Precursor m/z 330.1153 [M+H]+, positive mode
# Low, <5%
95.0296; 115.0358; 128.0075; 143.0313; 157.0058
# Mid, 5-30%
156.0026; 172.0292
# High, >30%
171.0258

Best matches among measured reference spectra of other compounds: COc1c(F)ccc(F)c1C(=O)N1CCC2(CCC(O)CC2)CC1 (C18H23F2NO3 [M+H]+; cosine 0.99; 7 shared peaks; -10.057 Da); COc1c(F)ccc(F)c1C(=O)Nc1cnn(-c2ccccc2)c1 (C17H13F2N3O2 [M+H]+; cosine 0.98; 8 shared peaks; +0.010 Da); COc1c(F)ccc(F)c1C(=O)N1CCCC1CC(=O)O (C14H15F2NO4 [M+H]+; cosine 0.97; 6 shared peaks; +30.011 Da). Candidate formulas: C13H20ClN5OS (+1.0 ppm), C12H20N5O2PS (+1.5 ppm), C15H17F2NO5 (+1.7 ppm), C12H18F3NO6 (-1.8 ppm), C14H21ClN3O2P (+6.2 ppm); 58 CHNOPSFCl formulas within 10 ppm. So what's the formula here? C15H17F2NO5. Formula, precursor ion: C15H18F2NO5+. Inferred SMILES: COCC1(C(=O)O)CCN(C(=O)c2c(F)ccc(F)c2OC)C1. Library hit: 1-(3,6-difluoro-2-methoxybenzoyl)-3-(methoxymethyl)pyrrolidine-3-carboxylic acid. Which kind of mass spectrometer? Bruker timsTOF Pro 2. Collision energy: 40 eV. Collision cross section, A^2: 167.1.
